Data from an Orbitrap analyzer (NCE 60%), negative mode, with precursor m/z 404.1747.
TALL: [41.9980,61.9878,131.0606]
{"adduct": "[M+Cl]-", "precursor_ion": "C21H27ClN3O3-", "fragments": "41.9980 CNO-", "diagnostic_ions": "41.9980 = cyanate", "formula": "C21H27N3O3", "smiles": "C1CCCc2onc(CNC(=O)N3CCOC(CCc4ccccc4)C3)c21"}
